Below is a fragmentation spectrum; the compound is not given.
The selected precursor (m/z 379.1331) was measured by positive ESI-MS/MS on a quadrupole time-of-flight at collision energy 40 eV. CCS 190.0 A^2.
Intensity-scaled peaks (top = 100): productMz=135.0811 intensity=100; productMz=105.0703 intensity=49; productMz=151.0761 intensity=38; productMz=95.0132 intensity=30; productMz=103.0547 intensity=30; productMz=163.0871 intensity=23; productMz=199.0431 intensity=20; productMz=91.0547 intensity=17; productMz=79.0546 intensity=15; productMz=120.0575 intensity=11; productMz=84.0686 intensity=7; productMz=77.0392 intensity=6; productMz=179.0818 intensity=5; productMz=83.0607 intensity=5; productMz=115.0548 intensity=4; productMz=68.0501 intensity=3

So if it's [M+H]+, the molecule itself is 379.1331 - 1.0073 = 378.1258 Da.
Formula: C18H22N2O5S, +2.3 ppm, RDBE 9 (one of 129 candidates at 10 ppm).
Annotated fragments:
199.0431 C9H11O3S+, loss of C9H12N2O2
163.0871 C9H11N2O+, loss of C9H12O4S
151.0761 C9H11O2+, loss of C9H12N2O3S
135.0811 C9H11O+, loss of C9H12N2O4S
105.0703 C8H9+, loss of C10H14N2O5S
103.0547 C8H7+, loss of C10H16N2O5S
95.0132 C5H3O2+, loss of C13H20N2O3S
The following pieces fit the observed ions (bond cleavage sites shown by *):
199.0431 *S(=O)(=O)c1ccc(OC)c(CC)c1
135.0811 *c1ccc(OC)c(CC)c1
105.0703 *c1ccc(*)c(CC)c1
103.0547 *c1ccc(*)c(CC)c1
Output: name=1-(3-ethyl-4-methoxybenzenesulfonyl)-4-(furan-2-carbonyl)piperazine; formula=C18H22N2O5S; smiles=CCc1cc(S(=O)(=O)N2CCN(C(=O)c3ccco3)CC2)ccc1OC
Closely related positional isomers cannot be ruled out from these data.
